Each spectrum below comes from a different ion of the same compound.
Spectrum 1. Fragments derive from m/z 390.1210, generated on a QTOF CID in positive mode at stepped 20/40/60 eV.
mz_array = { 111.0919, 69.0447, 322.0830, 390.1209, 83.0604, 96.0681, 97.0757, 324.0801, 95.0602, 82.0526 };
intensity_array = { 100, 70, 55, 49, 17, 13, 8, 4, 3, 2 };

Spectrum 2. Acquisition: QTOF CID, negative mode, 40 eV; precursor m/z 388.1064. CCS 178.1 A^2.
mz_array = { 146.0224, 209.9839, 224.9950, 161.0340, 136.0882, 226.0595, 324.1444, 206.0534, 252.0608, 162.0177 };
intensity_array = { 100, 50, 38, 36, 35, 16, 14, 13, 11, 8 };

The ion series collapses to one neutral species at 389.1137 from 390.1210 as [M+H]+, 389.1137 from 388.1064 as [M-H]-.
- Formula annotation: C15H18F3N5O2S
- Write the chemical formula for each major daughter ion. from the [M-H]- precursor, 224.9950 C6H4F3N2O2S-; 209.9839 C6H3F3NO2S-; 146.0224 C6H3F3N-; 136.0882 C7H10N3-
- Give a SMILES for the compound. CCN1CCN(S(=O)(=O)c2ccc(C(F)(F)F)nc2)CC1c1ncc[nH]1
